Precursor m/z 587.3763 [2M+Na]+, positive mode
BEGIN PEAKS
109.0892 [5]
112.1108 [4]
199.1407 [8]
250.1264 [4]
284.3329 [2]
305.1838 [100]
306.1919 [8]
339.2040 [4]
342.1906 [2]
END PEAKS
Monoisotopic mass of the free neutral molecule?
282.1943
MolecularFormula:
C15H26N2O3
Structure, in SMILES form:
CC(C)(C)C(=O)N1CCC(NC(=O)C2CCOC2)CC1
MS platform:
Bruker timsTOF Pro 2
CE:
60 eV
CCS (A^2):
237.1
